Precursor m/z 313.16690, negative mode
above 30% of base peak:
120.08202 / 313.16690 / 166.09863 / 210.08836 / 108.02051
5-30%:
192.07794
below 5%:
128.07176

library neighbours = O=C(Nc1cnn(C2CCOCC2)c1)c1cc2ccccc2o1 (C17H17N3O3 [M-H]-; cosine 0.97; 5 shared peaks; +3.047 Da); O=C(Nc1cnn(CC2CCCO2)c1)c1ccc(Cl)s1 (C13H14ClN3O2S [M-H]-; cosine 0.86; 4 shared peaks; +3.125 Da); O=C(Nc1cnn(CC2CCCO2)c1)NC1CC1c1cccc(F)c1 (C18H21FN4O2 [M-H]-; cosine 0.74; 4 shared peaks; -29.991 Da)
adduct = [M-H]-
formula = C17H22N4O2
groups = urea, benzene ring, pyrazole
smiles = c1cc(NC(=O)Nc2cnn(C3CCOCC3)c2)cc(C)c1C
instrument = Orbitrap ID-X
collision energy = NCE 15
